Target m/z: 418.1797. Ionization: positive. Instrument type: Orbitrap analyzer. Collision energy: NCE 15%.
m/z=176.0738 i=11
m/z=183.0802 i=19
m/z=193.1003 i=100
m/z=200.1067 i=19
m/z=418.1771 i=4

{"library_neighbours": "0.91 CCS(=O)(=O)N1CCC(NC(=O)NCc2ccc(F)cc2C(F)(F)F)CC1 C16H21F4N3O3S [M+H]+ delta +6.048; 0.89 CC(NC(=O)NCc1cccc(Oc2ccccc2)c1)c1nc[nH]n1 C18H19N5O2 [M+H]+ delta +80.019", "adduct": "[M+H]+", "neutral_mass": "417.1722", "formula": "C21H27N3O4S", "precursor_ion": "C21H28N3O4S+", "fragments": "200.1067 C13H14NO+; 193.1003 C7H17N2O2S+; 183.0802 C13H11O+", "groups": "sulfonamide; urea; benzene ring; piperidine", "smiles": "CCS(=O)(=O)N1CCC(NC(=O)NCc2cccc(Oc3ccccc3)c2)CC1"}
